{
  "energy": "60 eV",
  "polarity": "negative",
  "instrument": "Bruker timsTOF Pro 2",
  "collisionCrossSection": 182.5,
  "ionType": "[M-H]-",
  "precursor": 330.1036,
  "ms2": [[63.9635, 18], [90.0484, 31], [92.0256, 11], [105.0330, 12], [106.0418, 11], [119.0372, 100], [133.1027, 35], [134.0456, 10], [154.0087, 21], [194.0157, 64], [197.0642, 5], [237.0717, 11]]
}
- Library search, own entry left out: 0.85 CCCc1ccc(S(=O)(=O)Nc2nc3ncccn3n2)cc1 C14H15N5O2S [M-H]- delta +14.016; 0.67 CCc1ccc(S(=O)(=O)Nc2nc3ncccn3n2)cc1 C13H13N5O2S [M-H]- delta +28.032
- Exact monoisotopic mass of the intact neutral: 331.1103
- Formula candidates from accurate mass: C15H17N5O2S (+1.8 ppm), C13H22N3O3PS (-3.2 ppm), C12H21ClF3N3S (+3.6 ppm), C22H18ClN (-5.7 ppm), C15H14FN5O3 (+8.5 ppm); 59 CHNOPSFCl formulas within 10 ppm
- Formula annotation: C15H17N5O2S
- Sum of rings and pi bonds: 10
- Proposed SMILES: CC(C)Cc1ccc(S(=O)(=O)Nc2nc3ncccn3n2)cc1
